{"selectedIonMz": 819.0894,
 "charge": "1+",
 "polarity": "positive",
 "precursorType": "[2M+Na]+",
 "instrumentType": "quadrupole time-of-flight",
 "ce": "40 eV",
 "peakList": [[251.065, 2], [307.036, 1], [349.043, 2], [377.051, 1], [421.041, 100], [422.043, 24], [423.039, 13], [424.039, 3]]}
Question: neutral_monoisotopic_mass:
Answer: 398.0507
Question: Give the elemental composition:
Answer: C18H14N4O3S2
